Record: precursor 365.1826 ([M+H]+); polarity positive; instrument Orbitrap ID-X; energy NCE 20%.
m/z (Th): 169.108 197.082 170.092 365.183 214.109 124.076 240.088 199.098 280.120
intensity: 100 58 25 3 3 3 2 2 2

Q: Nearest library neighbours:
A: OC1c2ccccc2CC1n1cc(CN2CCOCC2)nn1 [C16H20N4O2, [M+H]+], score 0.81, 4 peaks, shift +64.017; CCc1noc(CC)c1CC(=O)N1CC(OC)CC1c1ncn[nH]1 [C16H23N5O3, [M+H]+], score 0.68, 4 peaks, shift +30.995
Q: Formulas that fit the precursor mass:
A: C17H30ClFN2OS (+0.5 ppm), C17H24N4O5 (+1.8 ppm), C18H20N8O (-1.9 ppm); 29 CHNOPSFCl formulas within 5 ppm
Q: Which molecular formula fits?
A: C18H20N8O
Q: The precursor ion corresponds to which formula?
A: C18H21N8O+
Q: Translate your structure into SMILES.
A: Cc1c(C(=O)Nc2[nH]nc3c2c(-c2ccccc2)nn3C)nnn1C(C)C
